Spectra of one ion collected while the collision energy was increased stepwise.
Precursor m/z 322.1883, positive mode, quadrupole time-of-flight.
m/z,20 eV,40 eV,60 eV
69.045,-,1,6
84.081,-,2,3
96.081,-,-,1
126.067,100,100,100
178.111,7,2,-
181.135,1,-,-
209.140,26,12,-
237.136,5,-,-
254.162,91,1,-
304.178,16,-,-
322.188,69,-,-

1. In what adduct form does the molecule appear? [M+H]+
2. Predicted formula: C15H23N5O3
3. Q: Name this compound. N-{1-[(1,4-dimethyl-5-oxo-4,5-dihydro-1H-1,2,4-triazol-3-yl)methyl]-2-oxoazepan-3-yl}cyclopropanecarboxamide
4. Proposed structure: c1(CN2CCCCC(NC(=O)C3CC3)C2=O)nn(C)c(=O)n1C
